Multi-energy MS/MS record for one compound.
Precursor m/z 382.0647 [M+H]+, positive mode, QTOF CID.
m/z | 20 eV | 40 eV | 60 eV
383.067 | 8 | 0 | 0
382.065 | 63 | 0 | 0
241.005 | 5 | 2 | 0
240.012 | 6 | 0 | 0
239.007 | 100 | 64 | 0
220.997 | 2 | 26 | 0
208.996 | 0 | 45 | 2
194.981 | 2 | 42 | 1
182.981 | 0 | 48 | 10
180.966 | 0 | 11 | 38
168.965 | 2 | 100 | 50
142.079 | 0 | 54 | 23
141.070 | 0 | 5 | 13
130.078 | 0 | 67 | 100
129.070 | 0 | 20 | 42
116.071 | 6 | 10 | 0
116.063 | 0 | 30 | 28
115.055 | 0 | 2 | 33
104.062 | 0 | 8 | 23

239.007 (C11H12BrO+) dominates at low energy and 130.078 (C10H10+) at high energy.
{"formula": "C17H20BrNO4", "smiles": "O=C(O)C1CCN(C(=O)C2(c3cccc(Br)c3)CCOCC2)C1"}
